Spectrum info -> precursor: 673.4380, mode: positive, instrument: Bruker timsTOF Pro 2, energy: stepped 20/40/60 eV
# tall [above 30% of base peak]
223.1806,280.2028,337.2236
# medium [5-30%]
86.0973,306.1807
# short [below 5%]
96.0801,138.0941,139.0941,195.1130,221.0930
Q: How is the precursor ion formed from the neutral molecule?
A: [2M+H]+
Q: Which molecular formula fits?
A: C17H28N4O3
Q: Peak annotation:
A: 337.2236 C17H29N4O3+; 280.2028 C15H26N3O2+; 223.1806 C13H23N2O+
Q: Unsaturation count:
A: 6
Q: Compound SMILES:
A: CNC(=O)NCC(=O)N1CCC2(CC1)CC2C(=O)N1CCCCC1
